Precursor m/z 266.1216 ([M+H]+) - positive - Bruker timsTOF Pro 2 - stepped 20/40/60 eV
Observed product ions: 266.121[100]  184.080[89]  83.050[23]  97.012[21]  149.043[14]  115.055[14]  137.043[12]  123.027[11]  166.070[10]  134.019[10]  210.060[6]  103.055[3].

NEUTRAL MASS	265.1136
FORMULA	C14H19NO2S
GROUPS	amide; alcohol; pyrrolidine; thiophene
SMILES	CC1CC1C(=O)N1CC(CO)C(c2ccsc2)C1
